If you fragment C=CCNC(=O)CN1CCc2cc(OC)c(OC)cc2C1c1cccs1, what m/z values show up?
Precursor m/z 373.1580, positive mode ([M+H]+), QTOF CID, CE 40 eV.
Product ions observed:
97.011 (100), 161.084 (21), 175.076 (76), 176.073 (84), 190.087 (48), 191.095 (56), 192.102 (57), 204.103 (59), 225.092 (46), 226.099 (36), 228.061 (62), 259.079 (38)
